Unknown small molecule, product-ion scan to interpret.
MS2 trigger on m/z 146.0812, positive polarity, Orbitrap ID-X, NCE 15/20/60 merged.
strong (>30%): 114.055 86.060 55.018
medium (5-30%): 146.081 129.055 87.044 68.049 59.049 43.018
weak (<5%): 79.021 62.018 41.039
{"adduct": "[M+H]+", "formula": "C6H11NO3", "name": "Methyl aminolevulinate", "smiles": "COC(=O)CCC(=O)CN"}
